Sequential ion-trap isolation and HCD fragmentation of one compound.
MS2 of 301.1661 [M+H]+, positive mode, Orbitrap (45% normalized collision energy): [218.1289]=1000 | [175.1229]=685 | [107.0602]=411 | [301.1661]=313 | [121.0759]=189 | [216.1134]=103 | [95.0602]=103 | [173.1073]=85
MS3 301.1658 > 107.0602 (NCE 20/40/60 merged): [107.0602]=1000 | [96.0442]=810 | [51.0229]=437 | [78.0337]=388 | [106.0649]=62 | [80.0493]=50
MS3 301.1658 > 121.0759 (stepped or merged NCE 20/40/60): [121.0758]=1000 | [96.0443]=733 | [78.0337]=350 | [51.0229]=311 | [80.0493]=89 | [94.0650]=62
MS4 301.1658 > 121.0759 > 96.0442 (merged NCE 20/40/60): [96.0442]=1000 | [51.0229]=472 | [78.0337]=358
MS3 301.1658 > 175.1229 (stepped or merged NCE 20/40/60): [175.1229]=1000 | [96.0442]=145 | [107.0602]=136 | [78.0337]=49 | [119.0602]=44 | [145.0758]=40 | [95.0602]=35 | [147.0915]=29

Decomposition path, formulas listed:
C16H21N4O2+ -(C10H14N2O2)-> C6H7N2+
C16H21N4O2+ -(C9H12N2O2)-> C7H9N2+
C16H21N4O2+ -(C5H6N2O2)-> C11H15N2+
So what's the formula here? C16H20N4O2
Suggested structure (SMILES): Cc1cc(C(=O)NCC2CCN(c3ccccn3)CC2)no1
